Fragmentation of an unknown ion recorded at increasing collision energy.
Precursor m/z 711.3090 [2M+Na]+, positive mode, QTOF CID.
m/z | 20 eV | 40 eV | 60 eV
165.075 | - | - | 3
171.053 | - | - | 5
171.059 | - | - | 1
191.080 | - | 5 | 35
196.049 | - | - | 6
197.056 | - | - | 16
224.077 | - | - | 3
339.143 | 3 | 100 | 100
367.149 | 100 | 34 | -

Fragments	191.080 C8H12N2NaO2+
Formula	C16H20N6O3
Smiles	CC(NC(=O)Cn1nnc(-c2ccccc2)n1)C(=O)N1CCOCC1
